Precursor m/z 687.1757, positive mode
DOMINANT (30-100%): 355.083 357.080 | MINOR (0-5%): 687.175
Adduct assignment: [2M+Na]+
Formula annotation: C17H17ClN2O3
MS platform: Bruker timsTOF Pro 2
Collision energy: 20/40/60 eV combined
CCS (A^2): 276.0
